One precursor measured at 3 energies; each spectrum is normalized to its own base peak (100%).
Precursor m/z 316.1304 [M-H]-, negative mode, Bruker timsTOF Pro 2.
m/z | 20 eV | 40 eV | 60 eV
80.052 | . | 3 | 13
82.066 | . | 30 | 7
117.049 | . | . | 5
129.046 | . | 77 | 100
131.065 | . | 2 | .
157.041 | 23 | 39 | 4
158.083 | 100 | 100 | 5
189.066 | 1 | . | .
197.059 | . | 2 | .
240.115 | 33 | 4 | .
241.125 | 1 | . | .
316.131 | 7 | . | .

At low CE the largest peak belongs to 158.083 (C7H12NO3-); by high CE, 129.046 (C8H5N2-) is largest.
Question: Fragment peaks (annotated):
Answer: 240.115 C14H14N3O-, 158.083 C7H12NO3-, 157.041 C9H5N2O-, 129.046 C8H5N2-, 82.066 C5H8N-, 80.052 C5H6N-
Question: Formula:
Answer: C16H19N3O4
Question: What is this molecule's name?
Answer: 2-(methoxymethyl)-1-(2-{1H-pyrrolo[2,3-b]pyridin-3-yl}acetyl)pyrrolidine-2-carboxylic acid
Question: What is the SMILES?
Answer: COCC1(C(=O)O)CCCN1C(=O)Cc1c[nH]c2ncccc12
